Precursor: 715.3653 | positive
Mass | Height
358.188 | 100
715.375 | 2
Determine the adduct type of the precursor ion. [2M+H]+. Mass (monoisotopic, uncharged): 357.1801. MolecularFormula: C18H23N5O3. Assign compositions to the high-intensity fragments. 358.188 C18H24N5O3+. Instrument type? Bruker timsTOF Pro 2. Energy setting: 20 eV. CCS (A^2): 259.4.
